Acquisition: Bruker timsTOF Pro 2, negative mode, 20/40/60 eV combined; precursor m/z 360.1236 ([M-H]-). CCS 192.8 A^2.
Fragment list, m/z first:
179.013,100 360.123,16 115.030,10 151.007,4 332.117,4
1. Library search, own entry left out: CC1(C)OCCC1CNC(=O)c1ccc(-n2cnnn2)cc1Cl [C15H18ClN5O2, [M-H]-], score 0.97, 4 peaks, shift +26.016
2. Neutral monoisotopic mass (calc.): 361.1306
3. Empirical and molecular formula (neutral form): C17H20ClN5O2
4. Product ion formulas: 179.013 C7H4ClN4-
5. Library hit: 2-chloro-N-({1-oxaspiro[4.4]nonan-2-yl}methyl)-4-(1H-1,2,3,4-tetrazol-1-yl)benzamide
6. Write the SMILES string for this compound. O=C(NCC1CCC2(CCCC2)O1)c1ccc(-n2cnnn2)cc1Cl
